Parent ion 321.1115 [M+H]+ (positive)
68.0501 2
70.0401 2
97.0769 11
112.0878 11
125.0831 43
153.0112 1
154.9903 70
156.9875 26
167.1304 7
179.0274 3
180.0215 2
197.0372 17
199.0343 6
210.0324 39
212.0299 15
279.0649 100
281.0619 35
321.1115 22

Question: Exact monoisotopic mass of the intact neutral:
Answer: 320.1040
Question: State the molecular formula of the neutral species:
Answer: C15H17ClN4O2
Question: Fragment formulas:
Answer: 279.0649 C12H12ClN4O2+; 154.9903 C7H4ClO2+; 125.0831 C5H9N4+
Question: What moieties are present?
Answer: amide; benzene ring; aryl chloride
Question: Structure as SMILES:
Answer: c1(Cl)ccc(OC(C)C)c(C(=O)N2CC(n3ccnn3)C2)c1
Question: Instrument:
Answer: Bruker timsTOF Pro 2
Question: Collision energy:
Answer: 20 eV
Question: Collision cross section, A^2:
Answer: 172.3
